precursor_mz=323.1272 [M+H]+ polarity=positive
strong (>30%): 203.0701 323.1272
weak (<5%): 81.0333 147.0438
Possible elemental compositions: C8H18F4N6OS (+0.1 ppm), C20H18O4 (-1.8 ppm), C10H19ClF4N4O (+4.9 ppm), C14H23ClO6 (+5.0 ppm); 31 CHNOPSFCl formulas within 5 ppm
Deduce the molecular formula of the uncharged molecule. C20H18O4
Interpreted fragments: 203.0701 C12H11O3+
Q: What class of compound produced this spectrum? Linear 1,3-diarylpropanoids
Metabolite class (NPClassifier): Shikimates and Phenylpropanoids; Flavonoids
Annotated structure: CC1(C)C=Cc2c(ccc(C(=O)C=Cc3ccc(O)cc3)c2O)O1
Known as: Isobavachromene
Family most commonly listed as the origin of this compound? Moraceae
Which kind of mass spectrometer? Orbitrap ID-X
Energy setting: 20% (normalized)
